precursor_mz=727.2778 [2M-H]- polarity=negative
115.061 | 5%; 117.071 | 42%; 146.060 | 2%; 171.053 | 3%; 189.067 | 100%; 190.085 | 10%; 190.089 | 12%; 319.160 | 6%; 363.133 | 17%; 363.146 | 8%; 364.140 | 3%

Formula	C21H20N2O4
Rdbe	13
Groups	carboxylic acid; amide; lactam; benzene ring; pyrrolidine
Smiles	O=C(O)C1CN(C(=O)CN2Cc3ccccc3C2=O)CC1c1ccccc1
Name	rac-(3R,4R)-1-[2-(1-oxo-2,3-dihydro-1H-isoindol-2-yl)acetyl]-4-phenylpyrrolidine-3-carboxylic acid
Instrument	Bruker timsTOF Pro 2
Collision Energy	60 eV
Ccs	260.9
